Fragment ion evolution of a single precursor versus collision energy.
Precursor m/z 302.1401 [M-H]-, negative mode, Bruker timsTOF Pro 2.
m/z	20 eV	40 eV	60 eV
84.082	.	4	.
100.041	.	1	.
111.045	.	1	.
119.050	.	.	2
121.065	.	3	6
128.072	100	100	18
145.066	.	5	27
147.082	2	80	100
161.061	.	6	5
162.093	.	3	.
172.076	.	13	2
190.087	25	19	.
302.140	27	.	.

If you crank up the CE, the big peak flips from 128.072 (C6H10NO2-) to 147.082 (C10H11O-).
- For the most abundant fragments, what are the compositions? 190.087 C11H12NO2-; 172.076 C11H10NO-; 147.082 C10H11O-; 145.066 C10H9O-; 128.072 C6H10NO2-
- Identify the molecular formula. C17H21NO4
- Assigned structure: Cc1cc2c(cc1C)C(C(=O)NC1(CC(=O)O)CCC1)CO2
- Compound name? 2-[1-(5,6-dimethyl-2,3-dihydro-1-benzofuran-3-amido)cyclobutyl]acetic acid
